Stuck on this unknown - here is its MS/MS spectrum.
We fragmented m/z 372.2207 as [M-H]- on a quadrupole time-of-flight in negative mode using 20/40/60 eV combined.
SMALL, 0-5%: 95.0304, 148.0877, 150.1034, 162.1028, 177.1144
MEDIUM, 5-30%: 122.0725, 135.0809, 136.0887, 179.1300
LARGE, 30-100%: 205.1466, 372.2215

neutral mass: 373.2278
precursor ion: C20H27FN5O-
fragments: 179.1300 C9H15N4-, 150.1034 C8H12N3-, 122.0725 C6H8N3-
formula: C20H28FN5O
rdbe: 9
groups: amide; tertiary amine; benzene ring; piperidine; aryl fluoride
smiles: CCc1nc(C2CCN(C(C)C(=O)N(C)Cc3cccc(F)c3)CC2)n[nH]1
